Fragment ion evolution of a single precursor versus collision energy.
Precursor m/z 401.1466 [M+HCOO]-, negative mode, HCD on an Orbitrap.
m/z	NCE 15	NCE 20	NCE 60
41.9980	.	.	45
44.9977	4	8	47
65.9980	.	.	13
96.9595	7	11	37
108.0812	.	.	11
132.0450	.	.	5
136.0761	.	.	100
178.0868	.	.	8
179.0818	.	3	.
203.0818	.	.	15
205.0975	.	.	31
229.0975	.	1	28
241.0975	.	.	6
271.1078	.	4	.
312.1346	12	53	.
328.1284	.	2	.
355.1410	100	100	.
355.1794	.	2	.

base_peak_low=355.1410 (C18H19N4O4-); base_peak_high=136.0761 (C8H10NO-)
Empirical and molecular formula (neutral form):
C18H20N4O4
Deduced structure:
CC(C)c1cc(C(=O)N2CC3CC2C3c2ocnc2C(N)=O)cc(=O)[nH]1
Which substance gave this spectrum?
5-{2-[2-hydroxy-6-(propan-2-yl)pyridine-4-carbonyl]-2-azabicyclo[2.1.1]hexan-5-yl}-1,3-oxazole-4-carboxamide
